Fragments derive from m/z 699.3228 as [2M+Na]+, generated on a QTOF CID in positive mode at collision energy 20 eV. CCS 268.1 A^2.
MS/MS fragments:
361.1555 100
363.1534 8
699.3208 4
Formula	C17H26N2O3S
Fragments	361.1555 C17H26N2NaO3S+
